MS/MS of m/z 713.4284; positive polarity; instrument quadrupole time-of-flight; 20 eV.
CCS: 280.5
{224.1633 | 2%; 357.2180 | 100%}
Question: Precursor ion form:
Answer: [2M+H]+
Question: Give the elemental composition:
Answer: C21H28N2O3
Question: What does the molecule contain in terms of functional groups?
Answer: amide; lactam; benzene ring; morpholine
Question: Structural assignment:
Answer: CC1(C)CN(C(=O)CCCc2ccc3c(c2)CC(=O)N3)C2CCCC2O1
